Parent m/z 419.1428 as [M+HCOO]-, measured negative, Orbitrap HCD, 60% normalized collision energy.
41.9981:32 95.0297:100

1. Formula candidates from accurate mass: C20H20F2N2O3 (+1.1 ppm), C14H26Cl2F2N4O (-1.5 ppm), C23H22N2OS (-1.8 ppm), C10H21F3N8O2S (-3.8 ppm), C19H25ClF2O3 (-3.8 ppm); 50 CHNOPSFCl formulas within 5 ppm
2. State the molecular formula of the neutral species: C20H20F2N2O3
3. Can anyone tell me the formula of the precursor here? C21H21F2N2O5-
4. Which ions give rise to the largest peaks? 95.0297 C6H4F-, 41.9981 CNO-
5. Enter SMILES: O=C(NOCc1ccc(F)cc1)C1CCCN(C(=O)c2ccc(F)cc2)C1
